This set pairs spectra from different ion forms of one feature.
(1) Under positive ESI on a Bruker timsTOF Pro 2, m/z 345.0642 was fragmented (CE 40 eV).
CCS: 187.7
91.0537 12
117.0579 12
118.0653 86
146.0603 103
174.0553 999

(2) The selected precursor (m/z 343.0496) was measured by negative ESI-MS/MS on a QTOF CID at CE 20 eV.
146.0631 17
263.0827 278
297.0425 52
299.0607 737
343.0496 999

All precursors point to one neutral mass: 344.0569 from 345.0642 as [M+H]+; 344.0569 from 343.0496 as [M-H]-.
1. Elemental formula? C17H13ClN2O4
2. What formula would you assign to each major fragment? from the [M+H]+ precursor, 174.0553 C10H8NO2+; 146.0603 C9H8NO+; 118.0653 C8H8N+
3. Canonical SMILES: O=C1CCc2cc(C(=O)Nc3cc(Cl)cc(C(=O)O)c3)ccc2N1
4. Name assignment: 3-chloro-5-(2-oxo-1,2,3,4-tetrahydroquinoline-6-amido)benzoic acid
